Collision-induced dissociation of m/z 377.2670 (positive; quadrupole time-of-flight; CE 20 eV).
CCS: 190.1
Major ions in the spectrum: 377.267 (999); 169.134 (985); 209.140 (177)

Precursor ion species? [M+H]+. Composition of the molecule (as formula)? C19H32N6O2. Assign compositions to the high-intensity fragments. 209.140 C10H17N4O+; 169.134 C9H17N2O+. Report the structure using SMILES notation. CCN1CCCCC1CNC(=O)N1CCC(NC(=O)c2cnn(C)c2)CC1. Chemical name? N-[(1-ethylpiperidin-2-yl)methyl]-4-(1-methyl-1H-pyrazole-4-amido)piperidine-1-carboxamide.
